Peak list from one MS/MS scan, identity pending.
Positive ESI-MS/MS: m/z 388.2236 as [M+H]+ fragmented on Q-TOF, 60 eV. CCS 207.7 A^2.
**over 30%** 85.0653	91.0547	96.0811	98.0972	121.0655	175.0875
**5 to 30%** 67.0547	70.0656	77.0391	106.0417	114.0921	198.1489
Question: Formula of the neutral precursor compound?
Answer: C21H29N3O4
Question: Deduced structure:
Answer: COc1cc(-c2noc(CN3CCC(OCC4CCCO4)CC3)n2)ccc1C
